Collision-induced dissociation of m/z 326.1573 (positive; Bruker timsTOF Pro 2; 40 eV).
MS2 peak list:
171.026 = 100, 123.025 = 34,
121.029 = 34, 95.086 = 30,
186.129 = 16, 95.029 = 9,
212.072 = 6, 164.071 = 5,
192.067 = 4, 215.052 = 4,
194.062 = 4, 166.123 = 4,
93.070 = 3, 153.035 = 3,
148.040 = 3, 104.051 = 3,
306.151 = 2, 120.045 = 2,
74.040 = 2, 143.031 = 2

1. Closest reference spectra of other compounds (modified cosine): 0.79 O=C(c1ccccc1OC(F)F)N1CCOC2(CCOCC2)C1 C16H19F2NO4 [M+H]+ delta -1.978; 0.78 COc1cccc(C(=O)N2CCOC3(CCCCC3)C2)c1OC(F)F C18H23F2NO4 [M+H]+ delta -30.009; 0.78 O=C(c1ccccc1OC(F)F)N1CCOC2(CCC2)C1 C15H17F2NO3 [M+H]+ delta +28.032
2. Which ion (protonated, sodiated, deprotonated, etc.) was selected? [M+H]+
3. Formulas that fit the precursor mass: C9H20FN7O5 (-3.0 ppm), C17H21F2NO3 (+3.3 ppm), C15H18F3N5 (-4.3 ppm), C11H22F2N5O2P (+6.5 ppm), C12H24FN3O4S (+8.8 ppm); 33 CHNOPSFCl formulas within 10 ppm
4. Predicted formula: C17H21F2NO3
5. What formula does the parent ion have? C17H22F2NO3+
6. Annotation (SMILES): O=C(c1ccccc1OC(F)F)N1CCOC2(CCCCC2)C1
